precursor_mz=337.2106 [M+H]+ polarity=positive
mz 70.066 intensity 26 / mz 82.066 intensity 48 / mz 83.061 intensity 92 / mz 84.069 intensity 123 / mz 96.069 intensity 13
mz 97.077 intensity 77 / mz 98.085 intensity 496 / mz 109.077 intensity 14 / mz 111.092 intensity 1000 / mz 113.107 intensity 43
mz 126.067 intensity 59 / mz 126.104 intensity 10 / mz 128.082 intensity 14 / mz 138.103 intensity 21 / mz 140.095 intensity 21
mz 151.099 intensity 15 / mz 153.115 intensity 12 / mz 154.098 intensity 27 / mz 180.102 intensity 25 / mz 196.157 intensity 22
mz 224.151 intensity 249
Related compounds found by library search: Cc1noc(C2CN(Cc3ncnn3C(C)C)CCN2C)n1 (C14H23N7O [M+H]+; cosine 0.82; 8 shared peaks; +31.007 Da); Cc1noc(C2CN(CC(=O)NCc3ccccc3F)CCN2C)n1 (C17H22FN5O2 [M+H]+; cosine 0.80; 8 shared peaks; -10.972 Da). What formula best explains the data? C14H24N8O2. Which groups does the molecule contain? tertiary amine, piperazine. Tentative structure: CN(C)c1noc(CN2CCN(Cc3nc(N(C)C)no3)CC2)n1. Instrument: Bruker timsTOF Pro 2. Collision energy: 40 eV. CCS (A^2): 183.4.
